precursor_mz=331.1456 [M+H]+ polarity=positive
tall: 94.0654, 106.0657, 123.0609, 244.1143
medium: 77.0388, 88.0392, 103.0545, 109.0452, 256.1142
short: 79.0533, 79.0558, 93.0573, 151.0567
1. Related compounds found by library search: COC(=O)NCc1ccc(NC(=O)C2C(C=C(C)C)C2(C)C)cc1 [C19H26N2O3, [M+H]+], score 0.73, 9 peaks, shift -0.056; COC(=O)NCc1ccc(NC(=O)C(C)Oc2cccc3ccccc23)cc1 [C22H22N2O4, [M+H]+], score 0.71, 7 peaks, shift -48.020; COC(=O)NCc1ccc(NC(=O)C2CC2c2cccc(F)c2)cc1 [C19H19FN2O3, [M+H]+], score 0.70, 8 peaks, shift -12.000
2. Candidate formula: C18H19FN2O3
3. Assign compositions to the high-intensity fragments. 256.1142 C16H15FNO+, 244.1143 C15H15FNO+, 123.0609 C8H8F+, 109.0452 C7H6F+, 106.0657 C7H8N+, 103.0545 C8H7+, 94.0654 C6H8N+, 77.0388 C6H5+
4. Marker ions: 109.0452 = fluorobenzyl, 77.0388 = phenyl
5. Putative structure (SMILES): COC(=O)NCc1ccc(NC(=O)CCc2cccc(F)c2)cc1
6. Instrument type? Bruker timsTOF Pro 2
7. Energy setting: stepped 20/40/60 eV
8. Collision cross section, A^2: 182.0
